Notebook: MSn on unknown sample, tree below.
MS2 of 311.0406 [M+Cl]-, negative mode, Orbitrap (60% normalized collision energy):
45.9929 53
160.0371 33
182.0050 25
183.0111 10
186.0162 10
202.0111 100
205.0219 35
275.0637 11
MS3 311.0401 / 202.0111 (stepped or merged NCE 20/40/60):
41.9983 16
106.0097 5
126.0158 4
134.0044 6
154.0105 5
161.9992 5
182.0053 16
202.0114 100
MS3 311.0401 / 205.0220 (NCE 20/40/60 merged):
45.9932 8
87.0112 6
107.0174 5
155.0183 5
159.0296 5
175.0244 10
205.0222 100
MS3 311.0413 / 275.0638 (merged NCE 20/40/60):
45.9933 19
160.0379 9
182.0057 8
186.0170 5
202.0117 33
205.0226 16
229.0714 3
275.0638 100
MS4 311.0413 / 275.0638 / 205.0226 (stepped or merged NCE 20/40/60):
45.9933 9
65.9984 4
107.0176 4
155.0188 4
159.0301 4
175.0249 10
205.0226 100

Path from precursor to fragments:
C11H11ClF3N2O3-, minus CH8ClFO2 gives C10H3F2N2O-
C11H11ClF3N2O3-, minus ClH gives C11H10F3N2O3-, minus C4H6O gives C7H4F3N2O2-
{"formula": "C11H11F3N2O3", "smiles": "CC(C)C(=O)Nc1ccc([N+](=O)[O-])c(C(F)(F)F)c1", "name": "flutamide"}
